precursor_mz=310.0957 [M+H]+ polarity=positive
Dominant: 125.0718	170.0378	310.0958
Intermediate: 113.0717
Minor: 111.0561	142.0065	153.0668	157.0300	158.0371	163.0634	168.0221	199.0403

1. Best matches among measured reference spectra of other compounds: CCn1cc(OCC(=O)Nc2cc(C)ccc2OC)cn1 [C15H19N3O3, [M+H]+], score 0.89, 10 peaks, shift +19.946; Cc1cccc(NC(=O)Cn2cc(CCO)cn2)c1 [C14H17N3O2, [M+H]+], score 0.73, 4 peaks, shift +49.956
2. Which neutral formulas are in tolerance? C14H16ClN3O3 (+1.3 ppm), C12H12FN5O4 (+3.5 ppm), C12H21ClNO4P (-4.0 ppm), C17H12FN3O2 (-9.5 ppm); 51 CHNOPSFCl formulas within 10 ppm
3. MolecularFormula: C14H16ClN3O3
4. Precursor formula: C14H17ClN3O3+
5. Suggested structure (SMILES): CCn1cc(OCC(=O)Nc2cc(Cl)ccc2OC)cn1
6. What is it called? N-(5-chloro-2-methoxyphenyl)-2-[(1-ethyl-1H-pyrazol-4-yl)oxy]acetamide
7. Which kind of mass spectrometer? Bruker timsTOF Pro 2
8. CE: 20 eV
9. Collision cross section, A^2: 179.9
